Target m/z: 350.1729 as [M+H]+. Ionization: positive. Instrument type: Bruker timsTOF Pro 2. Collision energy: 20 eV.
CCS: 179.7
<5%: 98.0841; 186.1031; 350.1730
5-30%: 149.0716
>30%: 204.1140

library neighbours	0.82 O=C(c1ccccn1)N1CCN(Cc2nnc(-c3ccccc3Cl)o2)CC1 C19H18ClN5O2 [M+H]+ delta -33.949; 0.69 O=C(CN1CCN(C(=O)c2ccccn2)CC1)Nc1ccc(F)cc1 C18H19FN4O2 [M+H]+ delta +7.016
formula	C18H19N7O
smiles	O=C(c1ccccn1)N1CCN(Cc2nnnn2-c2ccccc2)CC1
